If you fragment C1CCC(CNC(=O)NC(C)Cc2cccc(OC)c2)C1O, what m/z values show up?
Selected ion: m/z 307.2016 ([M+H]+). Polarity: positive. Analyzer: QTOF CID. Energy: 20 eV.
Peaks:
mz,intensity
81.0704,6
98.0969,29
116.1077,100
121.0653,4
149.0969,27
166.1234,34
289.1916,14
307.2017,13
CCS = 168.5
